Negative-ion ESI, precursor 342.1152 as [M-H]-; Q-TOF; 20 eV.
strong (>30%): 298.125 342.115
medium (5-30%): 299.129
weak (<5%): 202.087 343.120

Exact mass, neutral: 343.1220. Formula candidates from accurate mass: C19H18FNO4 (+1.4 ppm), C13H19FN5O3P (+4.4 ppm), C13H27Cl2N3OS (-7.9 ppm), C8H19F5N5O2P (+8.2 ppm), C10H22ClN5O6 (-9.9 ppm); 66 CHNOPSFCl formulas within 10 ppm. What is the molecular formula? C19H18FNO4. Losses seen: CO2 (carbon dioxide) to 298.125. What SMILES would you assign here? Cc1cc(CNC(=O)C2(C(=O)O)CC2)ccc1Oc1ccc(F)cc1.
